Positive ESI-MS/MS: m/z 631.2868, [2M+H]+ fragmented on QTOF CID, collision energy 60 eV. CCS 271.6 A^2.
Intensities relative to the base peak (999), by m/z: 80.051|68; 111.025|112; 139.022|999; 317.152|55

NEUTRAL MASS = 315.1405
FORMULA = C17H21N3OS
FRAGMENTS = 139.022 C7H7OS+; 111.025 C6H7S+
RDBE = 9
SMILES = C(=O)(c1cc(C)sc1C)N1CCN(Cc2ccncc2)CC1
